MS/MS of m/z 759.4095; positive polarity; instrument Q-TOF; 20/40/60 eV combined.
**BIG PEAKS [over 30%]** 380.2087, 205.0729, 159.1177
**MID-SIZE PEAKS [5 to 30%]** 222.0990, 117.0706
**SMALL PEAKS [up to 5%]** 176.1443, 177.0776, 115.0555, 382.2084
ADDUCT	[2M+H]+
FORMULA	C21H25N5O2
FRAGMENTS	380.2087 C21H26N5O2+; 205.0729 C9H9N4O2+; 159.1177 C12H15+
SMILES	Cn1ncc2c(=O)[nH]c(CCC(=O)NC3CCC(C)(C)c4ccccc43)nc21
